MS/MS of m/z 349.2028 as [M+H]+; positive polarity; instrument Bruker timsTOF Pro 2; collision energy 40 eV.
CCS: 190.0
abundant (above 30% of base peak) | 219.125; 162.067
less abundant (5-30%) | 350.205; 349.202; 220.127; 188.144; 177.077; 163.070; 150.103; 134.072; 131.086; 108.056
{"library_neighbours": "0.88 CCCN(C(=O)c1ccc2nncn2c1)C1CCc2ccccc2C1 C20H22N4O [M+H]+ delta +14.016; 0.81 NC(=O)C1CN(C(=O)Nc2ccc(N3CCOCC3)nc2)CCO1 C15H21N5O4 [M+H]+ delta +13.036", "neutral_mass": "348.1950", "candidate_formulas": "C21H24N4O (+1.5 ppm), C17H29FO6 (+2.0 ppm), C19H29N2O2P (-3.3 ppm); 35 CHNOPSFCl formulas within 10 ppm", "formula": "C21H24N4O", "precursor_ion": "C21H25N4O+", "fragments": "219.125 C11H15N4O+; 188.144 C13H18N+; 177.077 C8H9N4O+; 162.067 C8H8N3O+; 134.072 C7H8N3+; 131.086 C10H11+", "groups": "amide, benzene ring, pyridine", "smiles": "CCCN(C(=O)c1ccc2nnc(C)n2c1)C1CCc2ccccc2C1", "name": "3-methyl-N-propyl-N-(1,2,3,4-tetrahydronaphthalen-2-yl)-[1,2,4]triazolo[4,3-a]pyridine-6-carboxamide"}
